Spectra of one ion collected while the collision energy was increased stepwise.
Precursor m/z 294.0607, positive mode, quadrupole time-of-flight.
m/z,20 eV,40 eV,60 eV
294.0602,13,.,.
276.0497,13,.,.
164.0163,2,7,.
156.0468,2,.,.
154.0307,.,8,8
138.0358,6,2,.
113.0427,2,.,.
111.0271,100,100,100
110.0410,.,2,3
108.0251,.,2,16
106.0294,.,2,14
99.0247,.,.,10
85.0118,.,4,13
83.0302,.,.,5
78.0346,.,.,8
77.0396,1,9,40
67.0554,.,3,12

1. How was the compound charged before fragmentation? [M+H]+
2. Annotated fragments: 276.0497 C14H11FNO2S+, 108.0251 C6H3FN+
3. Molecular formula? C14H12FNO3S
4. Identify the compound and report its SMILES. CC(C(=O)Nc1cc(C(=O)O)ccc1F)c1ccsc1
